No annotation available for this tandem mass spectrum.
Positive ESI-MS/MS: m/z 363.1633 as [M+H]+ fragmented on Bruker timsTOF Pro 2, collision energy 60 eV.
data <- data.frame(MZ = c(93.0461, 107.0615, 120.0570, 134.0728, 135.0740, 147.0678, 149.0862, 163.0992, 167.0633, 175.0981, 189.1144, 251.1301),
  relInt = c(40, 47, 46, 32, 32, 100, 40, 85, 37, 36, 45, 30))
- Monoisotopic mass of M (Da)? 362.1554
- Annotated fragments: 175.0981 C9H11N4+
- Peak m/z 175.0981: C9H11N4+
- Assign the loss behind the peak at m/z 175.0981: C9H10F2O2
- Top-ranked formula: C18H20F2N4O2
- In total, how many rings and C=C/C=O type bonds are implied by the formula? 10
- Annotation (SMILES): FC(F)Oc1cccc(C2CN(c3cc(NC4CC4)ncn3)CCO2)c1
